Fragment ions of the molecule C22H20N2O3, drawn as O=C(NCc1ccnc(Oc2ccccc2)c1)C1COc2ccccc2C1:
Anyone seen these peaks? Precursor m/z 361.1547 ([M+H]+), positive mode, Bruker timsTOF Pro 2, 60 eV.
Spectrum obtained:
77.0387 0.190 C6H5+, 78.0355 0.135 C5H4N+, 79.0542 0.141 C6H7+, 80.0501 0.144 C5H6N+, 105.0702 0.741 C8H9+, 107.0607 0.190 C6H7N2+, 129.0703 0.170 C10H9+, 133.0661 0.188 C9H9O+, 156.0815 1.000 C11H10N+, 172.0765 0.483 C11H10NO+, 184.0763 0.522 C12H10NO+, 185.0837 0.334 C12H11NO+, 199.0873 0.172 C12H11N2O+, 201.1026 0.198 C12H13N2O+, 255.1131 0.194 C15H15N2O2+
Ion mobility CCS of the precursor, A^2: 184.6
